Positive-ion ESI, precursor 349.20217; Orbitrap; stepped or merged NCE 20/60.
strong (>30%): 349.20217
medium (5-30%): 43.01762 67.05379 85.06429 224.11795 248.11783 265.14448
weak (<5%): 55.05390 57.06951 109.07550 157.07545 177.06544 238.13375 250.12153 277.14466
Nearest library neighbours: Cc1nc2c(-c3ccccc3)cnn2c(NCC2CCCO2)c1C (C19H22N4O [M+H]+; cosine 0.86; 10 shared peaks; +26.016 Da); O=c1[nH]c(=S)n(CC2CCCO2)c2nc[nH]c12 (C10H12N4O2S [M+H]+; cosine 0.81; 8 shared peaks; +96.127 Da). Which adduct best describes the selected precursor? [M+H]+. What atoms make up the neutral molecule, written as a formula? C21H24N4O. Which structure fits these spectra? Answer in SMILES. Cc1nn2c(NCC3CCCO3)c3c(nc2c1-c1ccccc1)CCC3.
